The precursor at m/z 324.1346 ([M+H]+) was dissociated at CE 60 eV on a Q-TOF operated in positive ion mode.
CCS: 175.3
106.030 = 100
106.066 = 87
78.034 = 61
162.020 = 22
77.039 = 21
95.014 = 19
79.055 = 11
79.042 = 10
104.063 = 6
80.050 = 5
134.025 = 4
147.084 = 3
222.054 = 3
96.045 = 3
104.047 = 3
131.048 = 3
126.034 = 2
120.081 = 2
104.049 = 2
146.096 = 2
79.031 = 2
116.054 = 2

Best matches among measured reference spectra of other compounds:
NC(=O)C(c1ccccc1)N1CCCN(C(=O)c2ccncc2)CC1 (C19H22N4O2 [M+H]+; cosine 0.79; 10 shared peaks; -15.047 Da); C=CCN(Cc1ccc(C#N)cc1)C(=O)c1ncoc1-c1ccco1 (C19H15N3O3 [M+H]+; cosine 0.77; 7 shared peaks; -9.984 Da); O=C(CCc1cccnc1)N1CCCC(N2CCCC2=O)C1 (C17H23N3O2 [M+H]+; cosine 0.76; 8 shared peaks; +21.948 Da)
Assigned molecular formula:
C18H17N3O3
Propose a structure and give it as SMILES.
c1cncc(C(C)N(C(=O)c2ncoc2-c2ccco2)C2CC2)c1
Putative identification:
N-cyclopropyl-5-(furan-2-yl)-N-[1-(pyridin-3-yl)ethyl]-1,3-oxazole-4-carboxamide
